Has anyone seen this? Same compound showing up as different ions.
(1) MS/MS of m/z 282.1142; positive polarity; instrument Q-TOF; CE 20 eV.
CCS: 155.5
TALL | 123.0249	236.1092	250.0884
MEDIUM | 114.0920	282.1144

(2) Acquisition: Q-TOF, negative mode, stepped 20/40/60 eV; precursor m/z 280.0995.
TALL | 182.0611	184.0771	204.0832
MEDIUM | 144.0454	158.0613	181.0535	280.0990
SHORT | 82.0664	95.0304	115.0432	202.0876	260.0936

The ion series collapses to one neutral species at 281.1069 from 282.1142 as [M+H]+, 281.1068 from 280.0995 as [M-H]-.
Predicted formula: C14H16FNO4. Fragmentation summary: from the [M-H]- precursor, 204.0832 C12H11FNO-; 184.0771 C12H10NO-; 182.0611 C12H8NO-; 181.0535 C12H7NO-; 158.0613 C10H8NO-. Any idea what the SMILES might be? COCC1(C(=O)O)CCCN1C(=O)c1ccccc1F.
